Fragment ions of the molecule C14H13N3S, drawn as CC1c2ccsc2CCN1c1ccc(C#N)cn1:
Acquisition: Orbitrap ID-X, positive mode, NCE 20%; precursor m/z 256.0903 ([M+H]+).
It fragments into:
strong (>30%): 132.0552 [C7H6N3+] 137.0416 [C8H9S+] 256.0903 [C14H14N3S+]
medium (5-30%): 111.0259 [C6H7S+] 125.0415 [C7H9S+]
weak (<5%): 120.0552 [C6H6N3+]
